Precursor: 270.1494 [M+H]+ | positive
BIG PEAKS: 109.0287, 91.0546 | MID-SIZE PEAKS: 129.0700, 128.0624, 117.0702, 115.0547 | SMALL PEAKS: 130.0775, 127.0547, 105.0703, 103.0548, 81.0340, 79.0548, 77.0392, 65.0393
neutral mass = 269.1416
formula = C17H19NO2
precursor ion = C17H20NO2+
diagnostic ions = 91.0546 = benzyl/tropylium
smiles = Cc1occc1C(=O)N1CCC(Cc2ccccc2)C1
instrument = Bruker timsTOF Pro 2
collision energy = 60 eV
ccs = 162.7
